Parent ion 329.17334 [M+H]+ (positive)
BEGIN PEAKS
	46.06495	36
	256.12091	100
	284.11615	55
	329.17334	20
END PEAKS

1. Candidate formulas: C13H21FN6O3 (+0.4 ppm), C15H25ClN4O2 (-1.6 ppm), C18H26F2OS (-3.6 ppm), C11H26FN4O4P (-4.6 ppm); 20 CHNOPSFCl formulas within 5 ppm
2. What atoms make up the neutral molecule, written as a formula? C15H25ClN4O2
3. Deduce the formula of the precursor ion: C15H26ClN4O2+
4. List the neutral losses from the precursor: C2H7N (dimethylamine or ethylamine) to 284.11615
5. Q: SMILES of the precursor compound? Cc1nn(CC(=O)NC(CC(C)C)C(=O)N(C)C)c(C)c1Cl
6. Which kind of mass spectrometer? Orbitrap ID-X
7. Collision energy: 15% (normalized)
